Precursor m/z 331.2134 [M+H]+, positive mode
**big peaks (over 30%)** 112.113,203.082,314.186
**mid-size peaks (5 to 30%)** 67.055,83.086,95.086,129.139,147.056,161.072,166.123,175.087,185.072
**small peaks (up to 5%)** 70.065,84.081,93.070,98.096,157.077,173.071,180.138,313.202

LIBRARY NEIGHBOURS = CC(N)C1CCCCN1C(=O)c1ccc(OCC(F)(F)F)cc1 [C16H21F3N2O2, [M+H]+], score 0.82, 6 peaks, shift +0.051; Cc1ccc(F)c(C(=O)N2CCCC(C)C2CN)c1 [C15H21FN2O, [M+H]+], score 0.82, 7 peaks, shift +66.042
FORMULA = C18H26N4O2
FRAGMENTS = 314.186 C18H24N3O2+, 203.082 C11H11N2O2+, 112.113 C7H14N+
SMILES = c1cc(CCCC(=O)N2CCCC(C)C2CN)cc2[nH]c(=O)[nH]c12
NAME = 5-{4-[2-(aminomethyl)-3-methylpiperidin-1-yl]-4-oxobutyl}-2,3-dihydro-1H-1,3-benzodiazol-2-one
INSTRUMENT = Bruker timsTOF Pro 2
COLLISION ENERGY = 40 eV
CCS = 172.8
